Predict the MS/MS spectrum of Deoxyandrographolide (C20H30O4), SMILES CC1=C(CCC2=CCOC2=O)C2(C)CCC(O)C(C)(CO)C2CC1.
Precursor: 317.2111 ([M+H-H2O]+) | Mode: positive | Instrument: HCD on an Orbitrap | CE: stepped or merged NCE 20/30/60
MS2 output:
[93.069, 51]
[105.069, 44]
[111.080, 100]
[217.123, 35]
[259.170, 33]
[287.202, 97]
[299.202, 40]
